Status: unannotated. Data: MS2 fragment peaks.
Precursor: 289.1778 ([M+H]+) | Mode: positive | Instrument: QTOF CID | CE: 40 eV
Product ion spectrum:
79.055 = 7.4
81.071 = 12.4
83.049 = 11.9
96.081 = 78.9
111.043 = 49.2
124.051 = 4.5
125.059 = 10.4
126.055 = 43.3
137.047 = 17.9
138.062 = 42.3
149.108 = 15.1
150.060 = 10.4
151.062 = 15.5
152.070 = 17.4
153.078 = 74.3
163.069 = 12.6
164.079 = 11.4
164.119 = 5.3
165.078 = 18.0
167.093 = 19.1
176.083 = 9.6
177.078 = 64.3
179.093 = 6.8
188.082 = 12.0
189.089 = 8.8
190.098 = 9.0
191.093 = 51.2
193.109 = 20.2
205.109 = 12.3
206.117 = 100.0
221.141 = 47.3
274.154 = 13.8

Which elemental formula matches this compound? C14H20N6O. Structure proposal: COc1c(N)ncnc1N1CCC(Cn2cccn2)CC1.
